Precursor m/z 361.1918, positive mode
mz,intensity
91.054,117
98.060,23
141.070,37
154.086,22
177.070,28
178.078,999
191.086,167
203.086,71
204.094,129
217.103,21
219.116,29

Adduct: [M+H]+
Neutral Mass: 360.1838
Formula: C23H24N2O2
Fragments: 204.094 C16H12+, 203.086 C16H11+, 191.086 C15H11+, 178.078 C14H10+, 91.054 C7H7+
Diagnostic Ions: 91.054 = benzyl/tropylium
Smiles: O=C1CCC(C(=O)NCC2CC3c4ccccc4C2c2ccccc23)CN1
Instrument: Bruker timsTOF Pro 2
Collision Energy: 60 eV
Ccs: 214.9
